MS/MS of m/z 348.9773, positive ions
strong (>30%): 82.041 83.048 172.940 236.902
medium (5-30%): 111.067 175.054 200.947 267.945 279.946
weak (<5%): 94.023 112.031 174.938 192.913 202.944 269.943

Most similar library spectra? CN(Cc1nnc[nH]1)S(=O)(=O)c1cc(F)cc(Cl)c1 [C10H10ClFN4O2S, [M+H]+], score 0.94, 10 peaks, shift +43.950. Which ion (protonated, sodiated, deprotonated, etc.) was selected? [M+H]+. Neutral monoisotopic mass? 347.9692. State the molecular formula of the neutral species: C10H10BrFN4O2S. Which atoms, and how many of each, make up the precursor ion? C10H11BrFN4O2S+. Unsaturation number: 7. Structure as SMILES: CN(Cc1nnc[nH]1)S(=O)(=O)c1cc(F)ccc1Br. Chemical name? 2-bromo-5-fluoro-N-methyl-N-[(4H-1,2,4-triazol-3-yl)methyl]benzene-1-sulfonamide. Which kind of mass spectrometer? Bruker timsTOF Pro 2. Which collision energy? 40 eV. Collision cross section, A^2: 165.2.
